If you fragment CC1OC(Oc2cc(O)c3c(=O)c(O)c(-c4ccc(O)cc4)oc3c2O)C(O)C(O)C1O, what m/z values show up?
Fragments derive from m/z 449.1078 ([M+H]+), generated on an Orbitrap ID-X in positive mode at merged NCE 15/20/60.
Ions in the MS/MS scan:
strong (>30%): 303.0500
medium (5-30%): 169.0132 121.0284
weak (<5%): 181.0133 153.0182
